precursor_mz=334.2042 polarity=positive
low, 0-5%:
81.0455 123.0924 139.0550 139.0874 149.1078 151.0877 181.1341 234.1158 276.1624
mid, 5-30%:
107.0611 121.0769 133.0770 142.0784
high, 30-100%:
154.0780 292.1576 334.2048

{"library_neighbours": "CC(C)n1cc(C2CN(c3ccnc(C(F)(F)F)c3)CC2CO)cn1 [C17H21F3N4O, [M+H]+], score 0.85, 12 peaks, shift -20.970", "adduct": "[M+H]+", "neutral_mass": "333.1965", "formula": "C17H24FN5O", "fragments": "292.1576 C14H19FN5O+; 234.1158 C11H13FN5+; 154.0780 C7H9FN3+; 142.0784 C6H9FN3+", "neutral_losses": "C3H6 (propene) to 292.1576", "smiles": "CCc1ncnc(N2CC(CO)C(c3cnn(C(C)C)c3)C2)c1F", "instrument": "Bruker timsTOF Pro 2", "collision_energy": "40 eV", "ccs": "187.4"}
